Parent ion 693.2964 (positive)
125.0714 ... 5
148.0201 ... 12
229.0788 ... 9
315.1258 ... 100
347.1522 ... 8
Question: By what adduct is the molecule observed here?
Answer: [2M+H]+
Question: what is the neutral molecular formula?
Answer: C17H19FN4O3
Question: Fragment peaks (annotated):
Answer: 125.0714 C6H9N2O+
Question: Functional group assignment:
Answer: amide, methoxy, nitrile, urea, benzene ring, piperidine, aryl fluoride
Question: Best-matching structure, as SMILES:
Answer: COCCN1C(=O)NC2CN(C(=O)c3ccc(F)c(C#N)c3)CCC21
Question: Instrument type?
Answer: Bruker timsTOF Pro 2
Question: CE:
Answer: 60 eV
Question: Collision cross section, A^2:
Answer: 251.0
